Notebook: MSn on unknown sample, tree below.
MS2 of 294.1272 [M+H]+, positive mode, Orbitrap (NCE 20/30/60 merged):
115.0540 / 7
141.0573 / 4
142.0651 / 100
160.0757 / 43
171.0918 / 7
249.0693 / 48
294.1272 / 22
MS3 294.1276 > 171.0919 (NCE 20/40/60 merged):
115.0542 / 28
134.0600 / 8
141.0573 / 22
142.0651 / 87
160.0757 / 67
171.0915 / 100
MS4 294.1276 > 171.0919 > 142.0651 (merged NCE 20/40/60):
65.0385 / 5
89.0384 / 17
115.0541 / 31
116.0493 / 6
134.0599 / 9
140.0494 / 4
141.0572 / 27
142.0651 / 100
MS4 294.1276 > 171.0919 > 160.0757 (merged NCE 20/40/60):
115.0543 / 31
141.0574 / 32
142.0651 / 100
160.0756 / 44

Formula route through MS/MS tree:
C14H20N3O2S+ -(C3H9NO2S)-> C11H11N2+ -(CH3N)-> C10H8N+
Q: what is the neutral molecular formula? C14H19N3O2S. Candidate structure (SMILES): CN(C)S(=O)(=O)CCNCc1cccc2cccnc12.
